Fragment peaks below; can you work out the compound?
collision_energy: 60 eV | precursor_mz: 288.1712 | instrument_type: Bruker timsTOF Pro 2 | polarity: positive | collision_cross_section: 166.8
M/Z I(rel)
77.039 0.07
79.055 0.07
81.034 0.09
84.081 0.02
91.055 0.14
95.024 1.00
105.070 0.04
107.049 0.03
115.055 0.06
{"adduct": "[M+H]+", "neutral_mass": "287.1634", "precursor_ion": "C16H22N3O2+", "fragments": "95.024 C4H3N2O+; 91.055 C7H7+; 81.034 C5H5O+; 79.055 C6H7+; 77.039 C6H5+", "diagnostic_ions": "84.081 = tetrahydropyridinium (piperidine type)", "formula": "C16H21N3O2", "rdbe": "8", "groups": "amide, piperidine, furan, pyrazole", "smiles": "CCCn1nccc1C(=O)N1CCCCC1c1ccco1"}
